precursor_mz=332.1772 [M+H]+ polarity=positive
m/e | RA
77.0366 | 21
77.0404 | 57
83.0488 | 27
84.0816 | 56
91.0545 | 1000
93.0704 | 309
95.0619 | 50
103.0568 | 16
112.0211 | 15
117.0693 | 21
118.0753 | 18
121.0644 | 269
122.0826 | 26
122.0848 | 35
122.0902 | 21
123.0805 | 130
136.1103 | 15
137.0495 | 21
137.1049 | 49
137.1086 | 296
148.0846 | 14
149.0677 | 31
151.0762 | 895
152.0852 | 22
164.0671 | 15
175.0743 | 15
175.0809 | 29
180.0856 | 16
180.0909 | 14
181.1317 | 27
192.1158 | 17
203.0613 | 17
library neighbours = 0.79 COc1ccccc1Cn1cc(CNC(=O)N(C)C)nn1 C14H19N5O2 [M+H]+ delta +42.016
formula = C18H22FN3O2
diagnostic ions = 91.0545 = benzyl/tropylium, 77.0366 = phenyl
smiles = COc1cccc(OC)c1CNC1CCN(c2ncccc2F)C1
instrument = Bruker timsTOF Pro 2
collision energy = 40 eV
ccs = 173.3
